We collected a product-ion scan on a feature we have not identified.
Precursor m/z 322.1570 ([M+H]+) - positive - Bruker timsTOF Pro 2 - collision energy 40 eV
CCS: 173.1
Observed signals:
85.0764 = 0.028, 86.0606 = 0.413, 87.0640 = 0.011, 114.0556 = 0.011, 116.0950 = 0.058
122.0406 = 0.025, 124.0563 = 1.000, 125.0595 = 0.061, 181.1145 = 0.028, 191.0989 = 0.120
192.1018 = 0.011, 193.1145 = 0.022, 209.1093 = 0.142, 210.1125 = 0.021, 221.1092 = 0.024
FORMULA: C16H20FN3O3
SMILES: CN(C(=O)C1CNCCO1)C1CCN(c2ccccc2F)C1=O
NAME: N-[1-(2-fluorophenyl)-2-oxopyrrolidin-3-yl]-N-methylmorpholine-2-carboxamide
